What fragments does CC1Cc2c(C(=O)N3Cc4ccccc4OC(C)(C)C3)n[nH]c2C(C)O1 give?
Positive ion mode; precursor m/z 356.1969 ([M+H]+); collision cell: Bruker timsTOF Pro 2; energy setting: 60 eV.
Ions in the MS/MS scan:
135.055	100
179.082	37
67.018	10
77.039	9
107.049	8
80.050	2
79.054	2
Ion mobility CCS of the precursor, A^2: 185.2
